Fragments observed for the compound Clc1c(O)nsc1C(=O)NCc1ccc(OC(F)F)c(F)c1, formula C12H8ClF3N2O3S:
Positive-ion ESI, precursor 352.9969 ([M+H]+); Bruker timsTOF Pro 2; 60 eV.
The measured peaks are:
Tall [> 30 %]: m/z 125.0402 [C7H6FO+]
Medium [5–30 %]: m/z 77.0392, 105.0338 [C7H5O+]
Short [≤ 5 %]: m/z 161.9415 [C4HClNO2S+]
Collision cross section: 250.9
